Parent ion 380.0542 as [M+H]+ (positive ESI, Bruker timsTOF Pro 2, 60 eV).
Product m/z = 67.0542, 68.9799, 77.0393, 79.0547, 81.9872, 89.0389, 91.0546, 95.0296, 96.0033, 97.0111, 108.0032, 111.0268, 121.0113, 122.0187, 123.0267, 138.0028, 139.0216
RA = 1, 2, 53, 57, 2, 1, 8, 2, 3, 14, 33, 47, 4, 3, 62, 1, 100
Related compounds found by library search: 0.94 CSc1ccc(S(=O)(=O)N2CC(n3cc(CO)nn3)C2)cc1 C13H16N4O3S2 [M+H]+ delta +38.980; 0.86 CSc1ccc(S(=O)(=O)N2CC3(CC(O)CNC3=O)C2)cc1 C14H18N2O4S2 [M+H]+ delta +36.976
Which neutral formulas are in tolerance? C16H14FN3O3S2 (+2.3 ppm), C11H16ClF2NO9 (-3.3 ppm), C14H14ClN7S2 (+7.5 ppm), C14H14N5O4PS (-9.2 ppm); 163 CHNOPSFCl formulas within 10 ppm
Formula: C16H14FN3O3S2
Peak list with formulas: 123.0267 C7H7S+, 111.0268 C6H7S+, 97.0111 C5H5S+, 79.0547 C6H7+
Candidate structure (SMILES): CSc1ccc(S(=O)(=O)NCc2noc(-c3cccc(F)c3)n2)cc1
